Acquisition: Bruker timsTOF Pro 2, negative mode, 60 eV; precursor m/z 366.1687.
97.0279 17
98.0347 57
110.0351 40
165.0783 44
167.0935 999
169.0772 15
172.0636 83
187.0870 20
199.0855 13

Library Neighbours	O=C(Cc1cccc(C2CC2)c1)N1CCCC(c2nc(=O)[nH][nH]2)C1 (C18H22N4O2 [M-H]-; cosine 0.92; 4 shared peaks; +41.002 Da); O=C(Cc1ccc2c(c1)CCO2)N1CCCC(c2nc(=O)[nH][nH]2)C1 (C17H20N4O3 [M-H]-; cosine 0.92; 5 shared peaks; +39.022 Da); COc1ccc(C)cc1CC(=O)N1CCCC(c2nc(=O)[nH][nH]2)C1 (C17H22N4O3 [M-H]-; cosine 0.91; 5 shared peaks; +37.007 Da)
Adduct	[M-H]-
Candidate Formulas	C18H21N7O2 (+0.8 ppm), C20H27F2NOS (-5.9 ppm), C26H22FN (+6.4 ppm), C15H25N7O2S (-8.4 ppm); 56 CHNOPSFCl formulas within 10 ppm
Formula	C18H21N7O2
Fragments	167.0935 C7H11N4O-, 165.0783 C7H9N4O-, 110.0351 C4H4N3O-, 98.0347 C3H4N3O-
Smiles	CCc1ccccc1-n1cc(C(=O)N2CCCC(c3nc(=O)[nH][nH]3)C2)nn1
Name	5-{1-[1-(2-ethylphenyl)-1H-1,2,3-triazole-4-carbonyl]piperidin-3-yl}-2,3-dihydro-1H-1,2,4-triazol-3-one
